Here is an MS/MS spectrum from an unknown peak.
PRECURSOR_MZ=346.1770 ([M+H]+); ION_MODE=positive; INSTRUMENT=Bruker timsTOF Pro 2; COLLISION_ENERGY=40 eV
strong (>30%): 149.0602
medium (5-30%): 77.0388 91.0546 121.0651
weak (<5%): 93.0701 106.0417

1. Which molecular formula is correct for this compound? C18H23N3O4
2. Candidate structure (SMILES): COc1cc(C(=O)N2CCOCC2c2noc(C(C)C)n2)ccc1C
